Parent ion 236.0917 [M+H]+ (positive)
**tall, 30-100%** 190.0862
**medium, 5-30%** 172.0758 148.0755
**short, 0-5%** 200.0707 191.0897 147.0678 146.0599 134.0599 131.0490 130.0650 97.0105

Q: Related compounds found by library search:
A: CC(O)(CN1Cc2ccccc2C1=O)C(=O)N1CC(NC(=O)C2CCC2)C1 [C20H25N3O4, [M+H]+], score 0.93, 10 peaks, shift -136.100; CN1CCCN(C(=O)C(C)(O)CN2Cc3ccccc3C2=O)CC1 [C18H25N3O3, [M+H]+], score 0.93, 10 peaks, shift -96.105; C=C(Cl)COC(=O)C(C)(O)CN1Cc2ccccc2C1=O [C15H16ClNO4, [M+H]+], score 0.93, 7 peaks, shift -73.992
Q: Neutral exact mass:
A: 235.0845
Q: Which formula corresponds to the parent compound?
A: C12H13NO4
Q: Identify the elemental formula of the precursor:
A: C12H14NO4+
Q: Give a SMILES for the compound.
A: CC(O)(CN1Cc2ccccc2C1=O)C(=O)O
Q: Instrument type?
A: Orbitrap ID-X
Q: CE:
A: NCE 30
